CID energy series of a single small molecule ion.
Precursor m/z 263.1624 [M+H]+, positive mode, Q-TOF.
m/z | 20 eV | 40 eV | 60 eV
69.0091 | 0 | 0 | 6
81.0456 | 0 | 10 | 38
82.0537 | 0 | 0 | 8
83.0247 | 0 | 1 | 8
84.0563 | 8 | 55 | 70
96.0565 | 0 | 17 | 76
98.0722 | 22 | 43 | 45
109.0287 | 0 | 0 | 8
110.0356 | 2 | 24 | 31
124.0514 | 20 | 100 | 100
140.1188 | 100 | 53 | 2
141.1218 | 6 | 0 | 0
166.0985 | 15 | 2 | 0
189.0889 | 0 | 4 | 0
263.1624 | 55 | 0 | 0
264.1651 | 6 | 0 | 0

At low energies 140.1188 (C7H14N3+) dominates the spectrum; 124.0514 (C5H6N3O+) does so at high energies.
1. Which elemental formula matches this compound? C12H18N6O
2. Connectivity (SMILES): Cc1cn[nH]c1NC(=O)Nc1cnn(CC(C)C)c1
3. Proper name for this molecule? 1-(4-methyl-1H-pyrazol-5-yl)-3-[1-(2-methylpropyl)-1H-pyrazol-4-yl]urea
